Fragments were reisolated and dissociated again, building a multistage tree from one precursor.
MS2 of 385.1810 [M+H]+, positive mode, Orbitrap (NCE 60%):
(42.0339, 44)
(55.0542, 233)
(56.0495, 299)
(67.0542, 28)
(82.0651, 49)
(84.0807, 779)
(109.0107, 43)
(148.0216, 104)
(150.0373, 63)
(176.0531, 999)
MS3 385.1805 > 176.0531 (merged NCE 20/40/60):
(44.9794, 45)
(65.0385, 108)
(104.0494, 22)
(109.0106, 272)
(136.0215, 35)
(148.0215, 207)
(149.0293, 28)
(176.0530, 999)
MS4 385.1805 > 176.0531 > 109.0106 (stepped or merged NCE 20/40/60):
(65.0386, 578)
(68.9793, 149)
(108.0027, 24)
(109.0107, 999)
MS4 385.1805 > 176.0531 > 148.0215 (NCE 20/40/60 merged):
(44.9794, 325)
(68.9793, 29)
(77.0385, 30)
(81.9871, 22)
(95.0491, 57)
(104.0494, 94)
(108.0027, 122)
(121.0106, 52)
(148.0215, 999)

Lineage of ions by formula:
C19H25N6OS+ -(C9H15N5O)-> C10H10NS+ -(C2H4)-> C8H6NS+
formula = C19H24N6OS
smiles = Cc1c(C(=O)NC(C)Cc2nc3ccccc3s2)nnn1C1CCNCC1
